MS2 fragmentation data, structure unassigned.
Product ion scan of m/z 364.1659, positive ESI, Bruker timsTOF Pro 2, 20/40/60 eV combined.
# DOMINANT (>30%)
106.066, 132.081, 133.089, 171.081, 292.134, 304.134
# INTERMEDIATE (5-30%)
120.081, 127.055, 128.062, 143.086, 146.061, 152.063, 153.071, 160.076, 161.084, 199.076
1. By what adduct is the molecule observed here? [M+H]+
2. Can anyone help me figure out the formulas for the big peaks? 304.134 C20H18NO2+, 292.134 C19H18NO2+, 199.076 C13H11O2+, 171.081 C12H11O+, 133.089 C9H11N+, 132.081 C9H10N+, 128.062 C10H8+, 106.066 C7H8N+
3. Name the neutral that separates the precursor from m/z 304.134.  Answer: CH4N2O
4. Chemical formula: C21H21N3O3
5. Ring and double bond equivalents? 13
6. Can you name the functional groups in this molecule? amide; urea; benzene ring
7. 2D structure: CC(Oc1cccc2ccccc12)C(=O)Nc1ccc(CNC(N)=O)cc1
